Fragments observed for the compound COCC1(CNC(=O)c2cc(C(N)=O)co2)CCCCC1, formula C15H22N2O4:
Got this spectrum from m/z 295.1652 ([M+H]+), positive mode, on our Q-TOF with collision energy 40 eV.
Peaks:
Weak (0-5%): [110.0240]
Medium (5-30%): [67.0549 / 81.0704 / 92.9975 / 95.0133 / 109.1016 / 112.0397 / 120.0086 / 120.9925 / 155.0454]
Strong (30-100%): [138.0190]
CCS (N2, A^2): 173.4
